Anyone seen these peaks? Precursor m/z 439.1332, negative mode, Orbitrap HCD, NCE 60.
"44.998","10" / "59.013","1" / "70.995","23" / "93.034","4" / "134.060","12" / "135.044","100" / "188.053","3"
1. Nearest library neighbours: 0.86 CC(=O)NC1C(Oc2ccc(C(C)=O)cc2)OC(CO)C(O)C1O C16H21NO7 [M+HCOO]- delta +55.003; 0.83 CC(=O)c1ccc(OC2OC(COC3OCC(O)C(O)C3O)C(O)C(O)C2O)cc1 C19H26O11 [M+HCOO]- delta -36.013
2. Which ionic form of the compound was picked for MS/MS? [M+HCOO]-
3. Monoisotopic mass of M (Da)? 394.1351
4. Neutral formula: C22H22N2O3S
5. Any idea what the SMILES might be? CC(=O)c1ccc(OCC(=O)NCc2sc(-c3ccccc3C)nc2C)cc1
